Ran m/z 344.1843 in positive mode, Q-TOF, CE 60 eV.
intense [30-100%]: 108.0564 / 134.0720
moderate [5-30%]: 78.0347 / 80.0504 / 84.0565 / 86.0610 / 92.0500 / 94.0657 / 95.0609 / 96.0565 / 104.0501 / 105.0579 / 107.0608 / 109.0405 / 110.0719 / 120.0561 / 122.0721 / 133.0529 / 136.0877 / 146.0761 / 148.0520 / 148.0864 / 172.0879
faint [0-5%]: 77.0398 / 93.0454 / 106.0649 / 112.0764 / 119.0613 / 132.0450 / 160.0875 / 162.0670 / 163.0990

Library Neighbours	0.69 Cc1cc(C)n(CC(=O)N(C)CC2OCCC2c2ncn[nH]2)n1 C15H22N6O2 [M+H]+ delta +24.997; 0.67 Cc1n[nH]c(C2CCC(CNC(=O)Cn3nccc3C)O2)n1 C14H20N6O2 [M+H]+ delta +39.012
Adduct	[M+H]+
Candidate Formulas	C15H25F4NO3 (-0.1 ppm), C15H26ClN5O2 (-1.4 ppm), C16H21N7O2 (+3.9 ppm), C14H31Cl2N3O2 (-6.7 ppm), C24H22FN (+9.9 ppm); 39 CHNOPSFCl formulas within 10 ppm
Formula	C16H21N7O2
Fragments	134.0720 C7H8N3+, 110.0719 C5H8N3+, 108.0564 C5H6N3+, 86.0610 C4H8NO+, 80.0504 C5H6N+
Smiles	COC1CC(c2nc(C)n[nH]2)N(Cc2cc(-c3cnn(C)c3)no2)C1
